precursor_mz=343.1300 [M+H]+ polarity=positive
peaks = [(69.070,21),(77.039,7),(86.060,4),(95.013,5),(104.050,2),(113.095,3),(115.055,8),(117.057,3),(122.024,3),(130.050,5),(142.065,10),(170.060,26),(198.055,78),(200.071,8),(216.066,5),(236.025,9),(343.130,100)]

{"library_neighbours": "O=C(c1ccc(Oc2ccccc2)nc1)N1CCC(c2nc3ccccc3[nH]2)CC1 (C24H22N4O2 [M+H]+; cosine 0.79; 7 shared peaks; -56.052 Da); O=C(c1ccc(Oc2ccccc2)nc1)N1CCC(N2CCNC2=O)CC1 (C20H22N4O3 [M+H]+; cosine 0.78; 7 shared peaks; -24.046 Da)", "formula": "C18H18N2O5", "rdbe": "11", "smiles": "O=C(O)CC1COCCN1C(=O)c1ccc(Oc2ccccc2)nc1", "instrument": "Bruker timsTOF Pro 2", "collision_energy": "stepped 20/40/60 eV", "ccs": "182.2"}
